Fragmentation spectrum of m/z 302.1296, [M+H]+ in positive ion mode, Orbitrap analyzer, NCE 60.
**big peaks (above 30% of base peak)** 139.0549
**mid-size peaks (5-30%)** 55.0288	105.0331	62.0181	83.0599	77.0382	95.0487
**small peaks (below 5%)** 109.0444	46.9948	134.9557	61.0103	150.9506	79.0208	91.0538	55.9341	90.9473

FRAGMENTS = 139.0549 C8H8FO+, 105.0331 C7H5O+, 55.0288 C2H3N2+
DIAGNOSTIC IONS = 109.0444 = fluorobenzyl, 91.0538 = benzyl/tropylium, 77.0382 = phenyl
FORMULA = C16H16FN3O2
RDBE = 10
GROUPS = methoxy, benzene ring, aryl fluoride
SMILES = c1(Cn2cccc2-c2nc(CC)no2)ccc(OC)c(F)c1
NAME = 3-ETHYL-5-{1-[(3-FLUORO-4-METHOXYPHENYL)METHYL]-1H-PYRROL-2-YL}-1,2,4-OXADIAZOLE
